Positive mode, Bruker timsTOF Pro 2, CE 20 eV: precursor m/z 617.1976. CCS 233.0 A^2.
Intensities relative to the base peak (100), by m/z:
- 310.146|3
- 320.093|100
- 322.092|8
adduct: [2M+Na]+
neutral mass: 297.1035
formula: C14H19NO4S
fragments: 320.093 C14H19NNaO4S+
